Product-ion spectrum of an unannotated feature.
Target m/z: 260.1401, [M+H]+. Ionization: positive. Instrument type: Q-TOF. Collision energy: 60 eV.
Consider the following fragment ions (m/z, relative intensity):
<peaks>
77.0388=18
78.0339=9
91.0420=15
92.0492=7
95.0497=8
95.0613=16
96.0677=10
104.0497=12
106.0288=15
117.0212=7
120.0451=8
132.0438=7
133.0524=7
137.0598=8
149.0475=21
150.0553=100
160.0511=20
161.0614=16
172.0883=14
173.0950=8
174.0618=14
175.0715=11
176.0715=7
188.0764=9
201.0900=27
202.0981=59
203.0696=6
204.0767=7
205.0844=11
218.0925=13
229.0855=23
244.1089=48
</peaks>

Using [M+H]+, the arithmetic 260.1401 - 1.0073 gives 259.1328 Da for M.
Formula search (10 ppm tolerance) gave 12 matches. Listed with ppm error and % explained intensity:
C14H17N3O2 +2.9 ppm, 94%
C9H18ClN7 +6.2 ppm, 86%
C7H14FN9O +8.8 ppm, 87%
C14H17N3O2 accounts for the largest share of fragment intensity and is selected (+2.9 ppm, RDBE 8).
Fragment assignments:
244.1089 C13H14N3O2+, loss of CH4
229.0855 C12H11N3O2+, loss of C2H7
218.0925 C11H12N3O2+, loss of C3H6
205.0844 C10H11N3O2+, loss of C4H7
202.0981 C11H12N3O+, loss of C3H6O
172.0883 C10H10N3+, loss of C4H8O2
160.0511 C8H6N3O+, loss of C6H12O
95.0497 C6H7O+, loss of C8H11N3O
77.0388 C6H5+, loss of C8H13N3O2; phenyl
Rough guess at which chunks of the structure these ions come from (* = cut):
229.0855 *Oc1ccc(-c2nnc3n2CCCC3)c(O*)c1
205.0844 *c1nnc(-c2ccc(OC)cc2OC)n1*
Output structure COc1ccc(-c2nnc3n2CCCC3)c(OC)c1, formula C14H17N3O2.
